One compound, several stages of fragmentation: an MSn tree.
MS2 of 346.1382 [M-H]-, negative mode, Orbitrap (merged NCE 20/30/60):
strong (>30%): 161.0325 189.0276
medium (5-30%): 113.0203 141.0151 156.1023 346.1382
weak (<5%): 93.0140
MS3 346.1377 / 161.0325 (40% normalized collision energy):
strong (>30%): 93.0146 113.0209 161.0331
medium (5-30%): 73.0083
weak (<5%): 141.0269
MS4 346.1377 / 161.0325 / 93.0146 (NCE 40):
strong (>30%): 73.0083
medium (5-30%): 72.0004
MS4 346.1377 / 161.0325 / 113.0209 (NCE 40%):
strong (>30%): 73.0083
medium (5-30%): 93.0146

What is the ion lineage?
C15H19F3N3O3-, minus C9H15NO3 gives C6H4F3N2-, minus FHN2 gives C6H3F2-
- What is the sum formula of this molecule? C15H20F3N3O3
- Which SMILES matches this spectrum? Cn1nc(C(F)(F)F)cc1CC(=O)N1CCCC(CCC(=O)O)C1
